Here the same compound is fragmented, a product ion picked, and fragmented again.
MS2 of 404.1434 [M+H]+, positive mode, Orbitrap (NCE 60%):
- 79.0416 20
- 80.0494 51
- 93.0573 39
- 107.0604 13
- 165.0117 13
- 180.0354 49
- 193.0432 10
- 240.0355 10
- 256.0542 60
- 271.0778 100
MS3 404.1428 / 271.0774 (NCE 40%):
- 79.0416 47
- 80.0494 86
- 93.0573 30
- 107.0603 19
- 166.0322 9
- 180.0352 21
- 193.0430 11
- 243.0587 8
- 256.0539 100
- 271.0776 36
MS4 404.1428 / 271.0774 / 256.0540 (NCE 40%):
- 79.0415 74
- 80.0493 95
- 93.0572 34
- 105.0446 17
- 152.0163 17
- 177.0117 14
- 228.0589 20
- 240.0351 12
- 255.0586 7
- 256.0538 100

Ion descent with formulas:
C23H22N3O2S+, minus C9H9O gives C14H13N3OS+, minus CH3 gives C13H10N3OS+
Question: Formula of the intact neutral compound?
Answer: C23H21N3O2S
Question: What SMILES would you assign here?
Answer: c1cc(CN(C(=O)CCc2ccccc2)c2nc3ccc(OC)cc3s2)ccn1
